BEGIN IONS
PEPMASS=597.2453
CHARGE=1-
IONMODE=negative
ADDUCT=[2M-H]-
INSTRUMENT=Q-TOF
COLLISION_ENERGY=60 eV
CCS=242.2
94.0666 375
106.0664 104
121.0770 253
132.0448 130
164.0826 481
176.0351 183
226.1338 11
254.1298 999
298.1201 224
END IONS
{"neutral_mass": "299.1270", "formula": "C16H17N3O3", "rdbe": "10", "smiles": "Cc1ccc(NC(=O)c2c(C3CC3)cnn2C)cc1C(=O)O"}
